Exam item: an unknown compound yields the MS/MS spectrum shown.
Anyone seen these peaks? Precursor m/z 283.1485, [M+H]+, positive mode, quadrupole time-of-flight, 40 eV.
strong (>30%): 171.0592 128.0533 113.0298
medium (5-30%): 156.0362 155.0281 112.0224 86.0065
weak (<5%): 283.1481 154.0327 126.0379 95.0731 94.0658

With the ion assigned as [M+H]+, the free molecule has mass 283.1485 - 1.0073 = 282.1412.
Formula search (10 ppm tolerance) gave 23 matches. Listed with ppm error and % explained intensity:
C7H22N8S2 +1.2 ppm, 59%
C14H22N2O2S +3.6 ppm, 100%
C9H23ClN6S +6.7 ppm, 92%
C7H19FN8OS +9.1 ppm, 98%
C9H20F2N6S -9.2 ppm, 92%
Formula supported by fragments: C14H22N2O2S, +3.6 ppm, RDBE 5.
Fragment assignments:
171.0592 C7H11N2OS+, loss of C7H12O
156.0362 C6H8N2OS+, loss of C8H15O
155.0281 C6H7N2OS+, loss of C8H16O
128.0533 C6H10NS+, loss of C8H13NO2
113.0298 C5H7NS+, loss of C9H16NO2
112.0224 C5H6NS+, loss of C9H17NO2
86.0065 C3H4NS+, loss of C11H19NO2
Fragment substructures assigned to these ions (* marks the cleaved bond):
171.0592 *NC(=O)c1cnc(C(C)C)s1
128.0533 *c1cnc(C(C)C)s1
86.0065 *c1cnc(*)s1
The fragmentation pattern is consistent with CCCC1(NC(=O)c2cnc(C(C)C)s2)CCOC1, formula C14H22N2O2S.
